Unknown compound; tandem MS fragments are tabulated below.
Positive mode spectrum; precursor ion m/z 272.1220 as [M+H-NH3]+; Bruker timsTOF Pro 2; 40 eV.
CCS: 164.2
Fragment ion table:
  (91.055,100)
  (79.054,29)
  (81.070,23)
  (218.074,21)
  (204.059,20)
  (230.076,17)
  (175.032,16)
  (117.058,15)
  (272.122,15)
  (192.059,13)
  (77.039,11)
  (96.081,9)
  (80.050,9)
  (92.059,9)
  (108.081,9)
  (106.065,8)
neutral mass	288.1409
precursor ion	C15H18N3S+
fragments	230.076 C12H12N3S+; 218.074 C11H12N3S+; 204.059 C10H10N3S+; 192.059 C9H10N3S+; 175.032 C9H7N2S+; 91.055 C7H7+; 81.070 C6H9+; 79.054 C6H7+
diagnostic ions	91.055 = benzyl/tropylium, 77.039 = phenyl
formula	C15H20N4S
rdbe	8
groups	primary amine, aniline nitrogen, benzene ring, pyrrolidine
smiles	CC1CC(CN)CN1c1nnc(Cc2ccccc2)s1
